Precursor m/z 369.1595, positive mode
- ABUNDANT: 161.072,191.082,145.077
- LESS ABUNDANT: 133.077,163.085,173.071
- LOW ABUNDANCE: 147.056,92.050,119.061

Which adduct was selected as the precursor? [M+H]+
Molecular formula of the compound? C16H24N4O4S
Detected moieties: amide, sulfonamide, pyridine, piperazine, morpholine
Annotation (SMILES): CC1CN(C(=O)c2cccnc2N2CCOCC2)CCN1S(C)(=O)=O
State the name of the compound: 4-{3-[(3S)-4-methanesulfonyl-3-methylpiperazine-1-carbonyl]pyridin-2-yl}morpholine
Instrument: Bruker timsTOF Pro 2
CE: 40 eV
CCS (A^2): 172.9
